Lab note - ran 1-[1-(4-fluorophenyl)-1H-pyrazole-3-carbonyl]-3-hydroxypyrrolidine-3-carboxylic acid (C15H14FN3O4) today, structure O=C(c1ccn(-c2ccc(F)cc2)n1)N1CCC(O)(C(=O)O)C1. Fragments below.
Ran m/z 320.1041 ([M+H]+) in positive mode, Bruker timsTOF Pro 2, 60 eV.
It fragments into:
mz:75.0234 ab:3 [C6H3+] | mz:95.0297 ab:13 [C6H4F+] | mz:107.0297 ab:26 | mz:114.0344 ab:11 | mz:133.0329 ab:5 | mz:134.0407 ab:100 | mz:141.0457 ab:19 | mz:160.0438 ab:44 [C9H5FN2+] | mz:189.0463 ab:51 [C10H6FN2O+]
CCS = 173.4
